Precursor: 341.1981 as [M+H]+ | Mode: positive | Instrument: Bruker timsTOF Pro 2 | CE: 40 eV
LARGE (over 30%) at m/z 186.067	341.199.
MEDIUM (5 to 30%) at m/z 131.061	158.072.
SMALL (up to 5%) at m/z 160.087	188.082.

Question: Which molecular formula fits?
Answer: C19H24N4O2
Question: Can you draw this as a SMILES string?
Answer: n1cnc2cc(C(=O)N3CCCC4(CCCOC4)C3)ccc2c1NC
